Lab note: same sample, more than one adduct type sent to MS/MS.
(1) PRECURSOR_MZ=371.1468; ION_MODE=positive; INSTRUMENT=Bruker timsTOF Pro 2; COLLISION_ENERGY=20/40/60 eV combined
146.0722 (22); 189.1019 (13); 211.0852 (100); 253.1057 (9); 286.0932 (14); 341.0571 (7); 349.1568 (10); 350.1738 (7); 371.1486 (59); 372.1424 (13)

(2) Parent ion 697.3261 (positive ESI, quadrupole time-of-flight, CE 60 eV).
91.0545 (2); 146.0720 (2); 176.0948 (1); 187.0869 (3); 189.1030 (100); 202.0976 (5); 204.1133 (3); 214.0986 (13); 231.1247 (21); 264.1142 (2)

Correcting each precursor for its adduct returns 348.1576 from 371.1468 as [M+Na]+, 348.1594 from 697.3261 as [2M+H]+.
{"formula": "C20H20N4O2", "fragments": "from the [M+Na]+ precursor, 253.1057 C12H14N4NaO+, 211.0852 C11H12N2NaO+, 189.1019 C11H13N2O+, 146.0722 C8H8N3+", "smiles": "O=C1CCCN1c1ccc(NCc2noc(Cc3ccccc3)n2)cc1", "name": "1-(4-{[(5-benzyl-1,2,4-oxadiazol-3-yl)methyl]amino}phenyl)pyrrolidin-2-one"}
